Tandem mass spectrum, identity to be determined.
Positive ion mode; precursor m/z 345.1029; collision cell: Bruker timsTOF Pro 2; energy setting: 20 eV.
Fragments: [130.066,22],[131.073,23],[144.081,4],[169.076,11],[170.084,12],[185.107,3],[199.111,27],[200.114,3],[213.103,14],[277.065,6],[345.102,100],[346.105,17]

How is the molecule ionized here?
[M+H]+
Molecular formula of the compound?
C16H16N4O3S
Functional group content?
aniline nitrogen; sulfonamide; benzene ring; imidazole
Give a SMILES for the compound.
O=S(=O)(Cc1ccon1)N1CC(n2ccnc2)Cc2ccccc21
